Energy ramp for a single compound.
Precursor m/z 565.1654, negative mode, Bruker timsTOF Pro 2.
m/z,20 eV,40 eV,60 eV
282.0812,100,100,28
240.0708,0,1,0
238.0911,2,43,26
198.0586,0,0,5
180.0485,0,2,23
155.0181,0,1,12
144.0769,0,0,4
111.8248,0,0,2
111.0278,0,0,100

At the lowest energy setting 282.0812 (C13H16NO4S-) is the base peak; at the highest, 111.0278 (C6H7S-) is.
{"adduct": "[2M-H]-", "fragments": "282.0812 C13H16NO4S-, 238.0911 C12H16NO2S-, 180.0485 C9H10NOS-, 111.0278 C6H7S-", "formula": "C13H17NO4S", "smiles": "Cc1cc(C(=O)N2CCOCC2CC(=O)O)c(C)s1"}
